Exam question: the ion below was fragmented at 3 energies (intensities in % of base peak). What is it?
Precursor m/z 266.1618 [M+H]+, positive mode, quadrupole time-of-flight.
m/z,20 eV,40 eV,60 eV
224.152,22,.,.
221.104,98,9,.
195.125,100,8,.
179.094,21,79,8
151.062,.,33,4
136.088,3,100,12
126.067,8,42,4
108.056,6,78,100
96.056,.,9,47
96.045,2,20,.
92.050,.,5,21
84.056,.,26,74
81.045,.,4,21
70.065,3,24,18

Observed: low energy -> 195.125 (C9H15N4O+) base peak; high energy -> 108.056 (C5H6N3+) base peak.
fragments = 224.152 C10H18N5O+, 221.104 C10H13N4O2+, 195.125 C9H15N4O+, 179.094 C8H11N4O+, 136.088 C7H10N3+, 126.067 C5H8N3O+, 108.056 C5H6N3+, 96.056 C4H6N3+
formula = C12H19N5O2
smiles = CCNC(=O)N1CCC(n2ccc(NC(C)=O)n2)C1
